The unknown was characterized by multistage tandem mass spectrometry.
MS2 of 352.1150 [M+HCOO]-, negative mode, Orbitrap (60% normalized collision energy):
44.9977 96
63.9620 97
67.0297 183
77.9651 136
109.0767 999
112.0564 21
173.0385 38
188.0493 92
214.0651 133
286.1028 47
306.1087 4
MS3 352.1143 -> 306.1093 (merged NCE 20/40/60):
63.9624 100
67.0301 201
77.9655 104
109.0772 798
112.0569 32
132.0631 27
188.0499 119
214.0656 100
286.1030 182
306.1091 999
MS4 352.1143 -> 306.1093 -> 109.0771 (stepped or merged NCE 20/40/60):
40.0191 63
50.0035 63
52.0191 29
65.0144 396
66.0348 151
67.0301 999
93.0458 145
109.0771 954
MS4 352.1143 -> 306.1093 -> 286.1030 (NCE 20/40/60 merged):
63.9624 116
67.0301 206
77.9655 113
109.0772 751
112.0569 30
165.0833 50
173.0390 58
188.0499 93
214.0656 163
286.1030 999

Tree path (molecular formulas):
C13H20F2N3O4S- -(CH2O2)-> C12H18F2N3O2S- -(C6H9F2NO2S)-> C6H9N2-
C13H20F2N3O4S- -(CH2O2)-> C12H18F2N3O2S- -(FH)-> C12H17FN3O2S-
1. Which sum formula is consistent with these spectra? C12H19F2N3O2S
2. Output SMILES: CC(C)n1cc(S(=O)(=O)NC2CCC(F)(F)CC2)cn1
